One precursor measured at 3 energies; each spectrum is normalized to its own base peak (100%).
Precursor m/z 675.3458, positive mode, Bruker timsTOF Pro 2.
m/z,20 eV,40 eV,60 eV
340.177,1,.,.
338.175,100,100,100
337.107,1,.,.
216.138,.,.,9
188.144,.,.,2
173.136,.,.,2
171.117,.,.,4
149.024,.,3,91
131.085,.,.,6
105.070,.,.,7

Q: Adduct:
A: [2M+H]+
Q: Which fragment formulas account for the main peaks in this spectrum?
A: 338.175 C21H24NO3+, 149.024 C8H5O3+
Q: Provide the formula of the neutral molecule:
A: C21H23NO3
Q: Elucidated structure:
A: Cc1ccc(CC2CCCN(C(=O)c3ccc4c(c3)OCO4)C2)cc1
